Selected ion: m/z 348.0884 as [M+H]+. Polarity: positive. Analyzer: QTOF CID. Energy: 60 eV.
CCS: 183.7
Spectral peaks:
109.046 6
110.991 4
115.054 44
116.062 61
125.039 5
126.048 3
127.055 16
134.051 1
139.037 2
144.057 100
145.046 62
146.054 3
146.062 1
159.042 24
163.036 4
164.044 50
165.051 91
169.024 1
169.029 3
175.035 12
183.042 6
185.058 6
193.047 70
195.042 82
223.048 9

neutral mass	347.0803
precursor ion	C15H17F3NO3S+
fragments	195.042 C11H6F3+; 165.051 C10H7F2+; 164.044 C10H6F2+; 144.057 C10H8O+; 116.062 C9H8+
formula	C15H16F3NO3S
rdbe	7
groups	amide, sulfone, benzene ring, trifluoromethyl
smiles	O=C(NC1CCS(=O)(=O)C1)C1CC1c1cccc(C(F)(F)F)c1
